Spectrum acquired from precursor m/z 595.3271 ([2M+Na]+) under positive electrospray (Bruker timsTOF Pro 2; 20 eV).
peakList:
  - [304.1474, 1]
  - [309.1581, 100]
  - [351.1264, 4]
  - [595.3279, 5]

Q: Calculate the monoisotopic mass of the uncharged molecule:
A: 286.1681
Q: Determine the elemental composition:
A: C17H22N2O2
Q: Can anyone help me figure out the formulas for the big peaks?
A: 309.1581 C17H22N2NaO2+
